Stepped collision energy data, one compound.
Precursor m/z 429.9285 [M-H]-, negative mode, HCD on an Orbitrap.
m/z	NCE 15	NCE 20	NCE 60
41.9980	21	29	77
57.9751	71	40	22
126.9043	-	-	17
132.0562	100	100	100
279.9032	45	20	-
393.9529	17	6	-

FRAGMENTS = 393.9529 C14H9IN3OS-; 279.9032 C7H4ClINO-; 57.9751 CNS-; 41.9980 CNO-
FORMULA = C14H11ClIN3OS
SMILES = Cc1ccnc(NC(=S)NC(=O)c2cc(I)ccc2Cl)c1
